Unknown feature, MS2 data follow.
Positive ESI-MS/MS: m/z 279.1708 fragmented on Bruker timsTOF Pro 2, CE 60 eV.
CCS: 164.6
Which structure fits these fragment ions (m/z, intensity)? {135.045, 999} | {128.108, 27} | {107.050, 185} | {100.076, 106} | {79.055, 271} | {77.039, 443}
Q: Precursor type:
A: [M+H]+
Q: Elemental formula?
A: C15H22N2O3
Q: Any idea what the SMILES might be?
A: Cc1cccc(C(=O)NCCCN2CCOCC2)c1O
Q: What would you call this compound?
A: 2-hydroxy-3-methyl-N-[3-(morpholin-4-yl)propyl]benzamide
